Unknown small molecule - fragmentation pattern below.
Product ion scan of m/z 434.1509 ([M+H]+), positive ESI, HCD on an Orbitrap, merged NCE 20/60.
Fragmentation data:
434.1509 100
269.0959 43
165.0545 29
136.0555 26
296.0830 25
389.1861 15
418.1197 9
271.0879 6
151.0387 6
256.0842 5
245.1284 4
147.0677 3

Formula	C24H20FN3O4
Smiles	COc1ccc(C(=O)Nc2ccc3nc(C)n(-c4ccc(F)cc4)c(=O)c3c2)c(OC)c1
